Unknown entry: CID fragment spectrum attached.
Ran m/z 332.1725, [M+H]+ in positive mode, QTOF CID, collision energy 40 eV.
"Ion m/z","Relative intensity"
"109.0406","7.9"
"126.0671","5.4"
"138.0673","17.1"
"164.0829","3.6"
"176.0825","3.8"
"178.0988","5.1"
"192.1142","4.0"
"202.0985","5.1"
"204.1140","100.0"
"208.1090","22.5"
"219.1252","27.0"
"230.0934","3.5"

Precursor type [M+H]+; M(neutral) = 332.1725 - 1.0073 = 331.1652 Da.
Elemental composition C16H21N5O3 (+2.4 ppm, RDBE 9), picked from 36 formulas within 10 ppm.
Major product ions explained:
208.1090 C10H14N3O2+, loss of C6H8N2O
204.1140 C11H14N3O+, loss of C5H8N2O2
138.0673 C6H8N3O+, loss of C10H14N2O2
126.0671 C5H8N3O+, loss of C11H14N2O2
109.0406 C5H5N2O+, loss of C11H17N3O2
Pieces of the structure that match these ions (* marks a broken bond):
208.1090 *C1(O)CCCN(c2nccc(OC)n2)C1
126.0671 *N(*)c1nccc(OC)n1
Solution: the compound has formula C16H21N5O3 and SMILES COc1ccnc(N2CCCC(O)(Cc3nc(C4CC4)no3)C2)n1.
